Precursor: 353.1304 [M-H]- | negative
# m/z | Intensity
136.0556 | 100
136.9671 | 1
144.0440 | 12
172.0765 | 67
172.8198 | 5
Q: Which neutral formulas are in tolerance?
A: C20H19FN2O3 (-0.8 ppm), C13H19FN8OS (-2.8 ppm), C18H16F2N6 (-7.8 ppm); 77 CHNOPSFCl formulas within 10 ppm
Q: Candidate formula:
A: C20H19FN2O3
Q: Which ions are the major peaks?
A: 172.0765 C11H10NO-; 144.0440 C9H6NO-; 136.0556 C8H7FN-
Q: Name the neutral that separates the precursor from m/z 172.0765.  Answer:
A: C9H8FNO2
Q: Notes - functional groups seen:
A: amide, phenol, benzene ring, pyrrolidine, aryl fluoride
Q: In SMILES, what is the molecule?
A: O=C(C1CCCN1C(=O)c1ccccc1O)N1CCc2c(F)cccc21
Q: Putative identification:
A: 2-[2-(4-fluoro-2,3-dihydro-1H-indole-1-carbonyl)pyrrolidine-1-carbonyl]phenol
Q: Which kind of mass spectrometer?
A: Bruker timsTOF Pro 2
Q: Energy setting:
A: 20 eV
Q: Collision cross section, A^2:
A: 187.5
